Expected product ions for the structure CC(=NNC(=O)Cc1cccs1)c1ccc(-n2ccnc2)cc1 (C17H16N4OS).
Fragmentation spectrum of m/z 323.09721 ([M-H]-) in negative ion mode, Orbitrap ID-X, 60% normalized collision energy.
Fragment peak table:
tall (over 30%): m/z 41.99818 / 67.02985 / 94.99583 / 122.99084 / 131.06128 / 171.09270 / 197.08314
medium (5 to 30%): m/z 96.00372 / 97.01149 / 143.06122 / 169.07705 / 199.09873
